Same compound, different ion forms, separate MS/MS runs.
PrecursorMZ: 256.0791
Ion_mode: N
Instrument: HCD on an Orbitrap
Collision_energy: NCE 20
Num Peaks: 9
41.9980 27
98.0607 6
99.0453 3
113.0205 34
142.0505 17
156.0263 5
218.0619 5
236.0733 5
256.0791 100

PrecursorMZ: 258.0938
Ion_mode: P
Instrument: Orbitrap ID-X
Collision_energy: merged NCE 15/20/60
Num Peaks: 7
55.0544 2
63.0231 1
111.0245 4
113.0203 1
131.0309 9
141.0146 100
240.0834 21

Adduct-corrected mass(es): 257.0864 from 256.0791 as [M-H]-, 257.0865 from 258.0938 as [M+H]+.
formula: C12H13F2NO3
fragments: from the [M+H]+ precursor, 240.0834 C12H12F2NO2+; 141.0146 C7H3F2O+
smiles: O=C(O)CCCCNC(=O)c1cc(F)ccc1F
